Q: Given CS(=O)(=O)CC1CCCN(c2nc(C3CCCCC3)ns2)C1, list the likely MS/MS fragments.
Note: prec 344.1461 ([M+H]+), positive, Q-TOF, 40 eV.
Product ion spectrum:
344.146, 999 <C15H26N3O2S2+>
128.054, 604 <C6H10NS+>
235.057, 513
264.153, 160 <C14H22N3S+>
210.106, 149 <C10H16N3S+>
203.086, 145
182.086, 136
142.069, 124
96.081, 106 <C6H10N+>
81.070, 97 <C6H9+>
176.074, 85 <C7H14NO2S+>
222.106, 67 <C11H16N3S+>
Collision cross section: 178.1
